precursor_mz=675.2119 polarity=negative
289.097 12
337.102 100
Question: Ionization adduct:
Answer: [2M-H]-
Question: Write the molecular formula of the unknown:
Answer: C19H18N2O2S
Question: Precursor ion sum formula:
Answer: C38H35N4O4S2-
Question: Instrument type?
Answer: Bruker timsTOF Pro 2
Question: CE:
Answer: 20 eV
Question: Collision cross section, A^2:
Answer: 250.9
